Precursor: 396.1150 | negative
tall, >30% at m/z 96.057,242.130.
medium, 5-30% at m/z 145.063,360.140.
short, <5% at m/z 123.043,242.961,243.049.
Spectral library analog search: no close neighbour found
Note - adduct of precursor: [M+Cl]-
Formula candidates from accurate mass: C18H23N3O3S (-1.1 ppm), C14H19N9OS (+6.3 ppm), C9H28N7O2PS2 (-7.6 ppm); 80 CHNOPSFCl formulas within 10 ppm
What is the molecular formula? C18H23N3O3S
Molecular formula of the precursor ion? C18H23ClN3O3S-
Structure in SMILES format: Cc1cccc(CCC(=O)Nc2cc(C)nn2C2CCS(=O)(=O)C2)c1
Identity: N-[1-(1,1-dioxo-1lambda6-thiolan-3-yl)-3-methyl-1H-pyrazol-5-yl]-3-(3-methylphenyl)propanamide
Instrument: Bruker timsTOF Pro 2
CE: 20/40/60 eV combined
Collision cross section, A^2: 194.9
